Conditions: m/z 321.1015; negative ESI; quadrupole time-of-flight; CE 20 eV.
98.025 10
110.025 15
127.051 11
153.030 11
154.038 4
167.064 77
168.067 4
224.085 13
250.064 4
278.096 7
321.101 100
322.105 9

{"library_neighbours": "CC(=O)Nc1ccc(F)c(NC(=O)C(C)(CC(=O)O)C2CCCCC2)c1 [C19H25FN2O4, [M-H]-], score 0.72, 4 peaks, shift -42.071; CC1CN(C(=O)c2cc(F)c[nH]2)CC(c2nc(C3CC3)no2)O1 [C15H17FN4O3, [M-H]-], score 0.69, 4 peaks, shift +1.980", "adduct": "[M-H]-", "candidate_formulas": "C16H19ClN2O3 (+1.1 ppm), C17H14F4N2 (-1.7 ppm), C11H22ClF3N2OS (-1.8 ppm), C11H20Cl2N6O (+3.8 ppm); 60 CHNOPSFCl formulas within 10 ppm", "formula": "C16H19ClN2O3", "fragments": "224.085 C12H15ClNO-; 167.064 C10H12Cl-; 110.025 C5H4NO2-", "smiles": "CC(C)C(C(=O)N1CC2(CNC(=O)O2)C1)c1cccc(Cl)c1"}
